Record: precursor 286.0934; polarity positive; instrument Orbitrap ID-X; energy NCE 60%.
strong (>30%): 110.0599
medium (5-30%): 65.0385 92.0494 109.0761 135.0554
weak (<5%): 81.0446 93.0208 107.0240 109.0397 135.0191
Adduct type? [M+H]+
The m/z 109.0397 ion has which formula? C5H5N2O+
Formula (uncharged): C13H11N5O3
Structure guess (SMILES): O=C(NCc1ccccn1)Nc1nnc(-c2ccco2)o1
